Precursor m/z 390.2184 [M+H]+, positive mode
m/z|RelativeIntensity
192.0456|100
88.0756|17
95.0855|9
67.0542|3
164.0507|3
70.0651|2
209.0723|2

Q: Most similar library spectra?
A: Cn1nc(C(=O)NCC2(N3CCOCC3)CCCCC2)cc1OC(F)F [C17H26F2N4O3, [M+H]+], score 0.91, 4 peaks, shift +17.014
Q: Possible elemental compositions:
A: C17H27N9S (+0.3 ppm), C21H28FN3O3 (-0.9 ppm), C23H32ClNO2 (-2.7 ppm), C12H31N5O9 (-2.7 ppm); 29 CHNOPSFCl formulas within 5 ppm
Q: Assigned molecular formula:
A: C21H28FN3O3
Q: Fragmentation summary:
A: 192.0456 C10H7FNO2+; 95.0855 C7H11+; 88.0756 C4H10NO+
Q: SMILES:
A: O=C1CCc2cc(C(=O)NCC3(N4CCOCC4)CCCCC3)c(F)cc2N1
Q: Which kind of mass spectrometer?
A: Orbitrap ID-X
Q: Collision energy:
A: NCE 60%
